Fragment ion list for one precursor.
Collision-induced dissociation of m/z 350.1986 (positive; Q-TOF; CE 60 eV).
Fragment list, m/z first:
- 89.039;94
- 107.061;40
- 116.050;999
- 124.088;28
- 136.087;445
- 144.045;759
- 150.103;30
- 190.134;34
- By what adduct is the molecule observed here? [M+H]+
- Which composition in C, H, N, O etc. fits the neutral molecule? C20H23N5O
- Structure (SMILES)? Cc1cc(N2CCC(NC(=O)c3ccc4[nH]ccc4c3)CC2)nc(C)n1
